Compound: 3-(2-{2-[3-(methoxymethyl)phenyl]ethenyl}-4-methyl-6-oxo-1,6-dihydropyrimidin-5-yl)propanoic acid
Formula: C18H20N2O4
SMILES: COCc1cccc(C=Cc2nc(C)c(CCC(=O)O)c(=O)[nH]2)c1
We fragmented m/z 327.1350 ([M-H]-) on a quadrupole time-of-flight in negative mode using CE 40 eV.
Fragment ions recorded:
over 30%: [252.1267; 268.1213 [C16H16N2O2-]; 283.1453 [C17H19N2O2-]]
5 to 30%: [238.1107; 253.0978 [C15H13N2O2-]; 281.1295 [C17H17N2O2-]; 294.1008 [C17H14N2O3-]; 309.1237 [C18H17N2O3-]]
CCS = 203.9
